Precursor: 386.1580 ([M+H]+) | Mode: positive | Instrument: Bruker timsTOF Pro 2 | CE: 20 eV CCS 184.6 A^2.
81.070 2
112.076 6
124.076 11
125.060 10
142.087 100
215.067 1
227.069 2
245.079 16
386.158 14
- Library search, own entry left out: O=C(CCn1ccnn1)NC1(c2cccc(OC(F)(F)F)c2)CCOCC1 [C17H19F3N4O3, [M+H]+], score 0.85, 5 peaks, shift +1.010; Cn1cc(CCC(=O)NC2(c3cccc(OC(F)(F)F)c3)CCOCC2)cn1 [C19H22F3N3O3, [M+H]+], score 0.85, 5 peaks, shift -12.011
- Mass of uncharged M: 385.1501
- What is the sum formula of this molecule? C19H22F3NO4
- Hydrogen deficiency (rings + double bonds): 8
- Detected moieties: amide; benzene ring; trifluoromethyl
- Output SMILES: O=C(NC1(c2cccc(OC(F)(F)F)c2)CCOCC1)C1CC12CCOC2
